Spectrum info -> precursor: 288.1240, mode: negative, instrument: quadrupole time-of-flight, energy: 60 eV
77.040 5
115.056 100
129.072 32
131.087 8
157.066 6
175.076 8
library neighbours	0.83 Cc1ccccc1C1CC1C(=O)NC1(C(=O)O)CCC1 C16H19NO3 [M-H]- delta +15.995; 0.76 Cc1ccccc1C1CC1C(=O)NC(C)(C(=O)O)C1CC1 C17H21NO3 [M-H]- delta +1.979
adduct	[M-H]-
candidate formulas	C16H19NO4 (-0.5 ppm), C7H21FN5O4P (-0.8 ppm), C13H20FNO5 (-4.4 ppm), C9H16FN7O3 (+4.9 ppm), C14H24FNS2 (-7.4 ppm); 22 CHNOPSFCl formulas within 10 ppm
formula	C16H19NO4
precursor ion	C16H18NO4-
fragments	157.066 C11H9O-; 131.087 C10H11-; 129.072 C10H9-; 115.056 C9H7-; 77.040 C6H5-
name	4-[2-(2-methylphenyl)cyclopropanecarbonyl]morpholine-3-carboxylic acid
smiles	Cc1ccccc1C1CC1C(=O)N1CCOCC1C(=O)O
